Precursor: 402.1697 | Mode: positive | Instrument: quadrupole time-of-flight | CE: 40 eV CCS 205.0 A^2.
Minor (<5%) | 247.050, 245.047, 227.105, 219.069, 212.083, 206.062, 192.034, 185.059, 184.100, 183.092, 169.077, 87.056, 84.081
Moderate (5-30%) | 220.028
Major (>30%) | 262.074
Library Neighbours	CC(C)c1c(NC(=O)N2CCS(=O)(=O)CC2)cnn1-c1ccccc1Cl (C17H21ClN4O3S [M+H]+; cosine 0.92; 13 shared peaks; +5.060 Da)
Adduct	[M+H]+
Formula	C20H24ClN5O2
Smiles	CC(C)c1c(NC(=O)N2CC(=O)N(CC3CC3)C2)cnn1-c1ccccc1Cl
Name	N-[1-(2-chlorophenyl)-5-(propan-2-yl)-1H-pyrazol-4-yl]-3-(cyclopropylmethyl)-4-oxoimidazolidine-1-carboxamide
